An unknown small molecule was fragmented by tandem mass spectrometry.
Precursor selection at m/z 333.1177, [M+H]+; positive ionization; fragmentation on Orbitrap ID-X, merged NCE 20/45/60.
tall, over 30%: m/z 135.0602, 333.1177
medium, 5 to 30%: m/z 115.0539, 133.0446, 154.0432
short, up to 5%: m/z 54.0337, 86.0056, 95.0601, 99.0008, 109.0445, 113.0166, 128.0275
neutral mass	332.1107
precursor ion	C16H18FN4OS+
fragments	154.0432 C6H8N3S+; 135.0602 C9H8F+; 133.0446 C9H6F+; 115.0539 C9H7+; 54.0337 C3H4N+
diagnostic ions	109.0445 = fluorobenzyl
formula	C16H17FN4OS
rdbe	10
groups	amide; aniline nitrogen; benzene ring; aryl fluoride
smiles	Cc1nnc(N2CC(NC(=O)C3(c4ccc(F)cc4)CC3)C2)s1
